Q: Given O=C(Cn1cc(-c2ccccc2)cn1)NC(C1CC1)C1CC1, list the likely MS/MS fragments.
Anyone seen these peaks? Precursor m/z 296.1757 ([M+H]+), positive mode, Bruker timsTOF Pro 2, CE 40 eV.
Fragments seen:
65.0389: 171 <C5H5+>; 67.0541: 1000 <C5H7+>; 77.0384: 297 <C6H5+>;
79.0547: 110 <C6H7+>; 80.0615: 146 <C6H8+>; 91.0539: 236 <C7H7+>;
93.0703: 472 <C7H9+>; 95.0859: 839 <C7H11+>; 103.0547: 141;
128.0599: 21; 130.0663: 202; 145.0779: 31 <C9H9N2+>;
157.0768: 784 <C10H9N2+>; 166.0668: 24; 170.0845: 22;
171.0769: 20
